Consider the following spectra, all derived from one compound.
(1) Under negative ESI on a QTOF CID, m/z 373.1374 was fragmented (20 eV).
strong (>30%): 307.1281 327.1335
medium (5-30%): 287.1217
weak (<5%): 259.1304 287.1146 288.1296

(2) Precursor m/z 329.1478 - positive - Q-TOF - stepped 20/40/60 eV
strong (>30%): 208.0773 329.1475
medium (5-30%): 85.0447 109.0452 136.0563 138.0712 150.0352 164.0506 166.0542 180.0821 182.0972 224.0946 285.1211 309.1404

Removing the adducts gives 328.1392 from 373.1374 as [M+HCOO]-, 328.1405 from 329.1478 as [M+H]+.
What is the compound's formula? C16H19F3N2O2. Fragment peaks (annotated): from the [M+H]+ precursor, 309.1404 C16H19F2N2O2+; 208.0773 C11H11FNO2+; 150.0352 C8H5FNO+; 138.0712 C8H9FN+; 85.0447 C5H6F+. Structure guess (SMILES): c1cc(C(=O)NCC2CC(F)(F)C2)cc(F)c1N1CCOCC1.
